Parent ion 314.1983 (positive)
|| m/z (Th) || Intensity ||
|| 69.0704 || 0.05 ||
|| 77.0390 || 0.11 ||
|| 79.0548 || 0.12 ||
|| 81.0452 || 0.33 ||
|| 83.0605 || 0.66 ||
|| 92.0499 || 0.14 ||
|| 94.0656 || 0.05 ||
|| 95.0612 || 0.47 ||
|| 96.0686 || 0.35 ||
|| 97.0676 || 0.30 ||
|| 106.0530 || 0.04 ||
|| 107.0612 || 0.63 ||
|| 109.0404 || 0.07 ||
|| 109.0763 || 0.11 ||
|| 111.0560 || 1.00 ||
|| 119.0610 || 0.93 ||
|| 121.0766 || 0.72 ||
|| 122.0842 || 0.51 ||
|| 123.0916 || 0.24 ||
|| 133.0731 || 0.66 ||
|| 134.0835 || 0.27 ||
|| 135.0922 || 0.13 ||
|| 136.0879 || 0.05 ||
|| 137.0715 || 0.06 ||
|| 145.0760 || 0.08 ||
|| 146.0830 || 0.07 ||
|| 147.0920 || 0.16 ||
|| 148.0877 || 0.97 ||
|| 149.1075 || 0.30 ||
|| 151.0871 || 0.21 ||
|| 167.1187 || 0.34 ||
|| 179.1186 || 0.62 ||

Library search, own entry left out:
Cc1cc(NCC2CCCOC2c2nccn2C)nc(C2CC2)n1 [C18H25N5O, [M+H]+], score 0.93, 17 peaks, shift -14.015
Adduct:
[M+H]+
Elemental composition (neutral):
C17H23N5O
Neutral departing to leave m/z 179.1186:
C7H9N3
Calculate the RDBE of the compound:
9
Which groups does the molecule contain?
imidazole; pyrimidine
Translate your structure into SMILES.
Cn1ccnc1C1OCCCC1CNc1ccnc(C2CC2)n1
Chemical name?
2-cyclopropyl-N-{[(2R,3S)-2-(1-methyl-1H-imidazol-2-yl)oxan-3-yl]methyl}pyrimidin-4-amine
Instrument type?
Bruker timsTOF Pro 2
Energy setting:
60 eV
Collision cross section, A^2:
178.2
